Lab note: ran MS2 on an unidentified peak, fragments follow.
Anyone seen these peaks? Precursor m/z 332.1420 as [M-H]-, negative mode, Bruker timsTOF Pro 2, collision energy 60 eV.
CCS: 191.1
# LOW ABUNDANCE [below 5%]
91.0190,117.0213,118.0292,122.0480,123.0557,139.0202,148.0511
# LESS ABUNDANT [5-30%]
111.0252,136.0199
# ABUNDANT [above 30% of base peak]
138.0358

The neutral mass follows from [M-H]- as 332.1420 + 1.0073 = 333.1493 Da.
Of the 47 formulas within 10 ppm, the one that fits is C17H20FN3O3 (+1.2 ppm, RDBE 9).
Fragment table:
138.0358 C7H5FNO-, loss of C10H14N2O2
136.0199 C7H3FNO-, loss of C10H16N2O2
123.0557 C6H7N2O-, loss of C11H12FNO2
118.0292 C7H4NO-, loss of C10H15FN2O2
111.0252 C6H4FO-, loss of C11H15N3O2
Q: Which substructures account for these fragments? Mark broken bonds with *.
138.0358 *NCc1ccc(O*)c(F)c1
136.0199 *NCc1ccc(O*)c(F)c1
123.0557 *c1nc(C)c(C)[nH]c1=O
111.0252 *Oc1ccc(*)cc1F
Answer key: N-{[3-fluoro-4-(propan-2-yloxy)phenyl]methyl}-5,6-dimethyl-3-oxo-3,4-dihydropyrazine-2-carboxamide (C17H20FN3O3); SMILES Cc1nc(C(=O)NCc2ccc(OC(C)C)c(F)c2)c(=O)[nH]c1C
